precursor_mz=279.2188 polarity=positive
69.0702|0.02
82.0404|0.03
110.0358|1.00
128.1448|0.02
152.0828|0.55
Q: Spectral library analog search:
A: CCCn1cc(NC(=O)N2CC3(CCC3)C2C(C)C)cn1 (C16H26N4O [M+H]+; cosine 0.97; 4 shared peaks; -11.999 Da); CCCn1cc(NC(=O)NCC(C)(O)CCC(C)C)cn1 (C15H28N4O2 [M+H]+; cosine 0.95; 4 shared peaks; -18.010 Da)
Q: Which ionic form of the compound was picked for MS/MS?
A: [M+H]+
Q: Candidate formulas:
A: C12H27FN4O2 (-1.0 ppm), C15H26N4O (+3.1 ppm), C14H31ClN2O (-3.5 ppm), C8H23FN10 (+8.6 ppm), C12H30N4OS (-9.0 ppm); 7 CHNOPSFCl formulas within 10 ppm
Q: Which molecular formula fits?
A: C15H26N4O
Q: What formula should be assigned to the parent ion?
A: C15H27N4O+
Q: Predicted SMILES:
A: CCCn1cc(NC(=O)N2CCCCC2C(C)C)cn1
Q: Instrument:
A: Bruker timsTOF Pro 2
Q: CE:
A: 40 eV
Q: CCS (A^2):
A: 176.2
